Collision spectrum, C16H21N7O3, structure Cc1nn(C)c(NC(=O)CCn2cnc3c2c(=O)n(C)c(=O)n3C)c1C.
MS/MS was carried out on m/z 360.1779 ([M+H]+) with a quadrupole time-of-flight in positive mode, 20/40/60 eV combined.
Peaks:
s, above 30% of base peak	126.1031; 180.1139; 235.0833; 360.1787
m, 5-30%	123.0558; 124.0520; 178.0617; 181.0726; 193.0726
w, below 5%	81.0456; 95.0610; 111.0803; 127.0872; 137.0828; 152.0825; 162.1032
